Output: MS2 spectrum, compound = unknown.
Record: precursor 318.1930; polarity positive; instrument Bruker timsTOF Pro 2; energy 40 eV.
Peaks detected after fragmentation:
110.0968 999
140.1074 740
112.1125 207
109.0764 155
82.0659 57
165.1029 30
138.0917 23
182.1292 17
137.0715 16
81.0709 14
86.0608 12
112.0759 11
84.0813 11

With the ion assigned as [M+H]+, the free molecule has mass 318.1930 - 1.0073 = 317.1857.
formula_candidates=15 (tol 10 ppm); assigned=C16H23N5O2; error=+1.7 ppm; rdbe=8
Annotated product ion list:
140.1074 C8H14NO+, loss of C8H10N4O
112.1125 C7H14N+, loss of C9H10N4O2
110.0968 C7H12N+, loss of C9H12N4O2
109.0764 C6H9N2+, loss of C10H15N3O2
82.0659 C5H8N+, loss of C11H16N4O2
Answer: C16H23N5O2, Cc1cc(C)n(Cc2nc(C3CN4CCCCC4CO3)no2)n1
